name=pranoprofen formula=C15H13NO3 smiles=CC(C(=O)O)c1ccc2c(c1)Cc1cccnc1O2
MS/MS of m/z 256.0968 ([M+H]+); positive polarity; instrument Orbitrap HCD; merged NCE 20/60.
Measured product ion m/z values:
|Ion m/z|I(rel)|
|:---|:---|
|183.068|68|
|197.083|67|
|210.091|600|
|211.099|106|
|224.071|81|
|241.073|85|
|256.097|999|
